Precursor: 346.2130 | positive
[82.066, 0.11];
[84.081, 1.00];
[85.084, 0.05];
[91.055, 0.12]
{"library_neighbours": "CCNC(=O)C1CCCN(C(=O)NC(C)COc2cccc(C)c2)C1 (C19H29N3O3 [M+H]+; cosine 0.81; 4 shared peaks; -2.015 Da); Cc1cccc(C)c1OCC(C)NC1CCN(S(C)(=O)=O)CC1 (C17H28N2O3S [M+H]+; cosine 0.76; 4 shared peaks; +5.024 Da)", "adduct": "[M+H]+", "candidate_formulas": "C10H29FN7O3P (+1.1 ppm), C14H30F3N3OS (-1.3 ppm), C19H27N3O3 (+1.4 ppm); 27 CHNOPSFCl formulas within 10 ppm", "formula": "C19H27N3O3", "fragments": "91.055 C7H7+, 84.081 C5H10N+, 82.066 C5H8N+", "groups": "amide; tertiary amine; benzene ring; piperazine; pyrrolidine", "smiles": "CN1CCCC1C(=O)N1CCN(C(=O)COCc2ccccc2)CC1", "name": "2-(benzyloxy)-1-[4-(1-methylpyrrolidine-2-carbonyl)piperazin-1-yl]ethan-1-one", "instrument": "Bruker timsTOF Pro 2", "collision_energy": "60 eV", "ccs": "173.4"}
